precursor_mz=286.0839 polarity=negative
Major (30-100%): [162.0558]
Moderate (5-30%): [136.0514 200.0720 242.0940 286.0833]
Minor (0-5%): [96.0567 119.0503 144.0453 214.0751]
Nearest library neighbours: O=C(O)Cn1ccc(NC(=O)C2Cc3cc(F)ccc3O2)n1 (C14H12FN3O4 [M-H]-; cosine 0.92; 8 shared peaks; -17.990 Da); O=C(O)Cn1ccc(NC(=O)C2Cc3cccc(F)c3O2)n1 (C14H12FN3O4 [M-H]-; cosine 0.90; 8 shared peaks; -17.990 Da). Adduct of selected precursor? [M-H]-. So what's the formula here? C14H13N3O4. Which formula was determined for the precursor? C14H12N3O4-. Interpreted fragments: 242.0940 C13H12N3O2-, 162.0558 C9H8NO2-, 144.0453 C9H6NO-, 136.0514 C6H6N3O-, 119.0503 C8H7O-. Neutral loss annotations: CO2 (carbon dioxide) to 242.0940. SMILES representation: O=C(O)Cn1ccc(NC(=O)C2Cc3ccccc3O2)n1. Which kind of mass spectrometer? Bruker timsTOF Pro 2. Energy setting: 20 eV. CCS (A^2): 177.7.
